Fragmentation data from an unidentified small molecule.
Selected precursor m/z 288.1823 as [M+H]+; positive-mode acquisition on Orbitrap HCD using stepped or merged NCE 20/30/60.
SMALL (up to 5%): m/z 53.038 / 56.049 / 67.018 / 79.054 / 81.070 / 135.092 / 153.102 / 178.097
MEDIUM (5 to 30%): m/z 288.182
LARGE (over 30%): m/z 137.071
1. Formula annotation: C15H21N5O
2. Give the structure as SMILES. Cc1nn(C)c(C)c1C(=O)NCc1cccc(N(C)C)n1
